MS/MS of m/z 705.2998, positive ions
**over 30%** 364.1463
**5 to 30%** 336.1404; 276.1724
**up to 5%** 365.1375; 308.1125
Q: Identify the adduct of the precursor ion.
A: [2M+Na]+
Q: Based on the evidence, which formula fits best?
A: C19H23N3OS
Q: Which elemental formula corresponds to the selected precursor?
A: C38H46N6NaO2S2+
Q: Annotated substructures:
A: amide, benzene ring
Q: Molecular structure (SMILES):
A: CCc1nnsc1C(=O)N(C1CC1)C1CC(c2ccccc2C)C1
Q: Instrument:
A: Bruker timsTOF Pro 2
Q: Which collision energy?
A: 20/40 eV combined
Q: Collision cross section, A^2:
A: 254.7
